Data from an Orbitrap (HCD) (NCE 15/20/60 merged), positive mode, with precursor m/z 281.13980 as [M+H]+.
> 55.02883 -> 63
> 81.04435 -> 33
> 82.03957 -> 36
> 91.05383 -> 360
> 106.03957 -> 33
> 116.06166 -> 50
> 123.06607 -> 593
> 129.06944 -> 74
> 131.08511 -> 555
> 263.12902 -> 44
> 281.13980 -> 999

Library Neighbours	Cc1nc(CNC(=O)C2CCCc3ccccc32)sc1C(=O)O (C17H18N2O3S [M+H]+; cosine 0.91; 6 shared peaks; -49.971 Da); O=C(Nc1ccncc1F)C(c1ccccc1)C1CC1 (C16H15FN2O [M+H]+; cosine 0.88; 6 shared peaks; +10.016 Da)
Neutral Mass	280.1324
Candidate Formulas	C16H16N4O (+0.4 ppm), C13H25FOS2 (-2.0 ppm), C8H20N6O3S (+2.7 ppm), C13H17FN4O2 (-3.7 ppm); 8 CHNOPSFCl formulas within 5 ppm
Formula	C16H16N4O
Smiles	C(#N)c1cn(C)nc1NC(=O)C1CCc2ccccc2C1
